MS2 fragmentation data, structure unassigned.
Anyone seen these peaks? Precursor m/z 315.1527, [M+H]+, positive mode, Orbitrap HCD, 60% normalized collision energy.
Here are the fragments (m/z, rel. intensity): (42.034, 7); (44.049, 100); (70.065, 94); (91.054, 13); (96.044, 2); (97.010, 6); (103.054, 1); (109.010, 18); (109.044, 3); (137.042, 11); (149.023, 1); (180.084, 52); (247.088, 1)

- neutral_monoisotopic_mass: 314.1453
- Parent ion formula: C18H23N2OS+
- Which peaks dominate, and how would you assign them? 180.084 C10H14NS+; 137.042 C8H9S+; 109.010 C6H5S+; 97.010 C5H5S+; 91.054 C7H7+; 70.065 C4H8N+; 44.049 C2H6N+; 42.034 C2H4N+
- Elemental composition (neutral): C18H22N2OS
- How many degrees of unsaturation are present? 9
- Which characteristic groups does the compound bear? amide, tertiary amine, benzene ring, piperidine, thiophene
- Structure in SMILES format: O=C(CN1CCC(c2cccs2)CC1)NCc1ccccc1
